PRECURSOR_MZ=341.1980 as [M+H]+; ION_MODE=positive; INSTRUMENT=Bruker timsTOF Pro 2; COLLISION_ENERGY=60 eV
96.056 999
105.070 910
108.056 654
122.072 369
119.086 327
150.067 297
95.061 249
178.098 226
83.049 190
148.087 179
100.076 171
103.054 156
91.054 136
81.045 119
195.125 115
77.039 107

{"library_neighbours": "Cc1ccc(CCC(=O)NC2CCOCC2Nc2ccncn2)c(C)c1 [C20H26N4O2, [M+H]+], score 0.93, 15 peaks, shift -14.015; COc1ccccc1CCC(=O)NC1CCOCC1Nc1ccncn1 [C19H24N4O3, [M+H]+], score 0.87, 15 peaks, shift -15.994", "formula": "C19H24N4O2", "fragments": "108.056 C5H6N3+, 105.070 C8H9+, 96.056 C4H6N3+", "smiles": "c1ccc(CCC(=O)NC2CCOCC2Nc2ccncn2)c(C)c1"}
